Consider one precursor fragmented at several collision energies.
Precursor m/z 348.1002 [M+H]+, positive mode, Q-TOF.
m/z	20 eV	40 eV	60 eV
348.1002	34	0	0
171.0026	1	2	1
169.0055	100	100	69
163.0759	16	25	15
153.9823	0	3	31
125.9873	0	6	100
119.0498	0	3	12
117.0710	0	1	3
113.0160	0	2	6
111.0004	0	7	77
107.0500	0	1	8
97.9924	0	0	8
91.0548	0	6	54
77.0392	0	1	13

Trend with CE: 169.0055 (C8H6ClO2+) dominant early, 125.9873 (C6H3ClO+) dominant late.
1. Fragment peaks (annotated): 169.0055 C8H6ClO2+; 163.0759 C10H11O2+; 153.9823 C7H3ClO2+; 125.9873 C6H3ClO+; 119.0498 C8H7O+; 111.0004 C6H4Cl+; 91.0548 C7H7+; 77.0392 C6H5+
2. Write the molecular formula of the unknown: C18H18ClNO4
3. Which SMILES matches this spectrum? COc1ccc(Cl)cc1C(=O)NCCc1ccc2c(c1)OCCO2
4. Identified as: 5-chloro-N-[2-(2,3-dihydro-1,4-benzodioxin-6-yl)ethyl]-2-methoxybenzamide
